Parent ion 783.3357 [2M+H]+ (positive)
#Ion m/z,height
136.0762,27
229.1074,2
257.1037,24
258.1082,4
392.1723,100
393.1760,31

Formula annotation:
C21H21N5O3
Annotated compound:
1-(2-methoxyphenyl)-5-oxo-N-{1-[(pyridin-4-yl)methyl]-1H-pyrazol-4-yl}pyrrolidine-3-carboxamide
Suggested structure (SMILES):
N1(c2ccccc2OC)CC(C(=O)Nc2cnn(Cc3ccncc3)c2)CC1=O
Which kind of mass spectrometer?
Bruker timsTOF Pro 2
CE:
20/40/60 eV combined
Collision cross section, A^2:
258.6
